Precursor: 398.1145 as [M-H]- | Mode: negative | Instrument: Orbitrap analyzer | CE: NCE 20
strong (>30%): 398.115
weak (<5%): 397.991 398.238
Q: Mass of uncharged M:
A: 399.1219
Q: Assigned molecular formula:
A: C23H17N3O4
Q: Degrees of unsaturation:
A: 17
